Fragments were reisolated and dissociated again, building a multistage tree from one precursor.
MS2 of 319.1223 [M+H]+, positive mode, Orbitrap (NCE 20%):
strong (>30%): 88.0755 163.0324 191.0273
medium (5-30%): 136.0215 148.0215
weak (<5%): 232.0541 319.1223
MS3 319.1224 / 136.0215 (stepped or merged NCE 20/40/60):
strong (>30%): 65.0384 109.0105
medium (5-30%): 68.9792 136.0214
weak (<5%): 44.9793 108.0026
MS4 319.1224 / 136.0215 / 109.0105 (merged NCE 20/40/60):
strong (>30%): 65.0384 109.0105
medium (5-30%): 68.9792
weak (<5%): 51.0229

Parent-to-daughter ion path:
C15H19N4O2S+, minus C8H13N3O2 gives C7H6NS+, minus CHN gives C6H5S+
formula: C15H18N4O2S
smiles: C(CNc1oc(C)nc1C#N)(c1cccs1)N1CCOCC1
